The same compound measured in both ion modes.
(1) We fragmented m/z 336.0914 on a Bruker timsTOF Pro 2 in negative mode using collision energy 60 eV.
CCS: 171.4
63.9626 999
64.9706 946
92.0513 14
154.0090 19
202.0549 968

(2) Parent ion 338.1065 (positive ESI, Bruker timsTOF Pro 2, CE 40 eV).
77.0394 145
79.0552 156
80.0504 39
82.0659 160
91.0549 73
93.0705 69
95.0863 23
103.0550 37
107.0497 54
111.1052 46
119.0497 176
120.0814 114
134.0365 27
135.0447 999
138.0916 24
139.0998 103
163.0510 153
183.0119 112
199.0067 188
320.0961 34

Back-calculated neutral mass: 337.0987 from 336.0914 as [M-H]-; 337.0992 from 338.1065 as [M+H]+.
Formula: C16H19NO5S
Fragments: from the [M-H]- precursor, 202.0549 C8H12NO3S-, 64.9706 HO2S-, 63.9626 O2S-
Smiles: Cc1ccc(S(=O)(=O)N2CC3C4CCC(O4)C3C2)cc1C(=O)O
